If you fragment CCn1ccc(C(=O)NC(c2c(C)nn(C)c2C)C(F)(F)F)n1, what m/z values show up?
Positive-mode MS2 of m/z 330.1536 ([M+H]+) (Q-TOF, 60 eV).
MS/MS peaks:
83.030 (25), 89.020 (38), 95.025 (163), 103.036 (26), 109.027 (46), 109.077 (34), 111.093 (39), 123.056 (104), 136.088 (21), 141.083 (999), 150.054 (24), 171.074 (63), 191.080 (655)
